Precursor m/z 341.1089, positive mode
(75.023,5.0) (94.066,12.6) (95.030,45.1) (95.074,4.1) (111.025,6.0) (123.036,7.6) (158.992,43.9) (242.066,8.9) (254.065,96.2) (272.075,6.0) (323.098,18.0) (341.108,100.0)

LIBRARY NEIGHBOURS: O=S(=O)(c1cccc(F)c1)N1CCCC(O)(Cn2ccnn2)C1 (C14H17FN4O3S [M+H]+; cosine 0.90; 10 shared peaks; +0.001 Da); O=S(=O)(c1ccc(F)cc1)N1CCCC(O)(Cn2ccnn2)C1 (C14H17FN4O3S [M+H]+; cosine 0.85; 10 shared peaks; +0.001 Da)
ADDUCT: [M+H]+
CANDIDATE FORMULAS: C16H18ClF5 (-0.3 ppm), C10H16F3N6O2P (-2.4 ppm), C14H17FN4O3S (+3.2 ppm), C10H21Cl2F3N4O (-8.3 ppm), C9H20N6O4S2 (+8.5 ppm); 86 CHNOPSFCl formulas within 10 ppm
FORMULA: C14H17FN4O3S
FRAGMENTS: 323.098 C14H16FN4O2S+; 254.065 C12H13FNO2S+; 242.066 C11H13FNO2S+; 158.992 C6H4FO2S+; 95.030 C6H4F+
NEUTRAL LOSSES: H2O (water) to 323.098
SMILES: O=S(=O)(c1ccccc1F)N1CCCC(O)(Cn2ccnn2)C1
INSTRUMENT: Bruker timsTOF Pro 2
COLLISION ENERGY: 20/40/60 eV combined
CCS: 171.8
